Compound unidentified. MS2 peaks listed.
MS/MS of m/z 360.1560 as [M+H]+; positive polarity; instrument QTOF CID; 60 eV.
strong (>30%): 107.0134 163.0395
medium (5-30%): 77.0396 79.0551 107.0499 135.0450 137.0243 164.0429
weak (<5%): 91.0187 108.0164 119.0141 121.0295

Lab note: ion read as [M+H]+, so M = 360.1560 - 1.0073 = 359.1487 Da.
Entry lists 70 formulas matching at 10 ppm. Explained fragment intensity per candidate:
C11H21N9O3S -0.2 ppm, 100%
C15H22FN3O6 -1.5 ppm, 100%
C18H21N3O5 +1.7 ppm, 100%
Candidate C18H21N3O5 preferred (+1.7 ppm, RDBE 10); candidates such as C11H21N9O3S achieve the same coverage only with more heteroatom kinds.
Product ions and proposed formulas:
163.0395 C9H7O3+, loss of C9H15N3O2
137.0243 C7H5O3+, loss of C11H17N3O2
135.0450 C8H7O2+, loss of C10H15N3O3
121.0295 C7H5O2+, loss of C11H17N3O3
107.0499 C7H7O+, loss of C11H15N3O4
107.0134 C6H3O2+, loss of C12H19N3O3
79.0551 C6H7+, loss of C12H15N3O5
77.0396 C6H5+, loss of C12H17N3O5; phenyl
Fragment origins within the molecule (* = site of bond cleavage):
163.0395 *C(=O)c1cccc2c1OCCO2
135.0450 *c1cccc2c1OCCO2
Pretty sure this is Cc1noc(CC2(O)CCCN(C(=O)c3cccc4c3OCCO4)C2)n1 - formula checks out as C18H21N3O5.
